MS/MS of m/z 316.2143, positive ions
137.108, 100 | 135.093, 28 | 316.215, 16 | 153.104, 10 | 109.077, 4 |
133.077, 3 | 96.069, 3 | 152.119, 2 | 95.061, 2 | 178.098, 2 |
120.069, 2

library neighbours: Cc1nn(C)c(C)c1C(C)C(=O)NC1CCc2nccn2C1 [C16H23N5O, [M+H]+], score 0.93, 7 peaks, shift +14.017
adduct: [M+H]+
candidate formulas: C15H30N3O2P (-1.7 ppm), C16H30ClN3O (-2.3 ppm), C17H25N5O (+3.5 ppm), C17H33NS2 (+5.0 ppm), C16H29NO5 (+7.8 ppm); 10 CHNOPSFCl formulas within 10 ppm
formula: C17H25N5O
rdbe: 8
smiles: Cc1cn2c(n1)CCC(NC(=O)C(C)c1c(C)nn(C)c1C)C2
instrument: Bruker timsTOF Pro 2
collision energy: 40 eV
